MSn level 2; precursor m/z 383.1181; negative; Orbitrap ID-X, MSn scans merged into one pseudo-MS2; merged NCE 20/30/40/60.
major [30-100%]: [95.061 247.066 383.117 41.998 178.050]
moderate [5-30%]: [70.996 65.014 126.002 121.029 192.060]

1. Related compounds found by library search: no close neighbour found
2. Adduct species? [M-H]-
3. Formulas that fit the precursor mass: C19H20N4O3S (-0.6 ppm), C18H28Cl2F2S (-0.8 ppm), C19H26ClO4P (-0.9 ppm), C14H21ClN8OS (+1.6 ppm), C16H18F2N4O5 (+2.2 ppm); 64 CHNOPSFCl formulas within 5 ppm
4. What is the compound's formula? C19H20N4O3S
5. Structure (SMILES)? COC(=O)c1ccc(C(=O)NCCc2csc(-n3nc(C)cc3C)n2)cc1
